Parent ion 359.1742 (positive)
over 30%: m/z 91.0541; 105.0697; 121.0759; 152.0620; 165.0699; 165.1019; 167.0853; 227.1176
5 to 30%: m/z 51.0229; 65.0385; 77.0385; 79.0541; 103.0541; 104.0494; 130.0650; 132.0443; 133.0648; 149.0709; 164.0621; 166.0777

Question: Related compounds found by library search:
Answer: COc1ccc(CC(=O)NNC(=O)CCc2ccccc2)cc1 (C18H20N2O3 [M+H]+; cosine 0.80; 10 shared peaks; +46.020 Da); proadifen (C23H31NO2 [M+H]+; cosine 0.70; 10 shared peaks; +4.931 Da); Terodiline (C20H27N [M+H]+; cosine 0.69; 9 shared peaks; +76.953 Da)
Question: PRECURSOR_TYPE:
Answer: [M+H]+
Question: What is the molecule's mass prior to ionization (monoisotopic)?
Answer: 358.1681
Question: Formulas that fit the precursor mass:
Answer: C13H28FN2O6P (+0.1 ppm), C13H28F2N4OS2 (-0.9 ppm), C16H27FN4S2 (+2.3 ppm), C23H22N2O2 (-3.4 ppm), C12H27FN4O5S (-4.7 ppm); 32 CHNOPSFCl formulas within 5 ppm
Question: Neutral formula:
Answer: C23H22N2O2
Question: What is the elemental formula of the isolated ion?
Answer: C23H23N2O2+
Question: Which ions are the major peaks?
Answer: 227.1176 C14H15N2O+, 167.0853 C13H11+, 165.1019 C9H13N2O+, 165.0699 C13H9+, 149.0709 C8H9N2O+, 121.0759 C7H9N2+, 105.0697 C8H9+, 91.0541 C7H7+
Question: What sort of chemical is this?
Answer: Benzenoids > Benzene and substituted derivatives > Diphenylmethanes
Question: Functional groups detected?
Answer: amide, benzene ring
Question: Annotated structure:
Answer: O=C(NNC(=O)CCc1ccccc1)C(c1ccccc1)c1ccccc1
Question: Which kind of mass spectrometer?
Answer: Orbitrap ID-X, MSn scans merged into one pseudo-MS2
Question: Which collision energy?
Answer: stepped or merged NCE 15/20/40/60
